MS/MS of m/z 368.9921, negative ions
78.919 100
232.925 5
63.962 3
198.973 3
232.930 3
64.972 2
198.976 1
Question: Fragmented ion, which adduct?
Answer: [M-H]-
Question: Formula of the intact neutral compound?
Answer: C14H15BrN2O3S
Question: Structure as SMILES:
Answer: c1c(Br)c(C)cc(OC)c1S(=O)(=O)NCc1ccncc1
Question: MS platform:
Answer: Bruker timsTOF Pro 2
Question: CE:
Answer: 40 eV
Question: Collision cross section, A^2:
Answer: 174.9
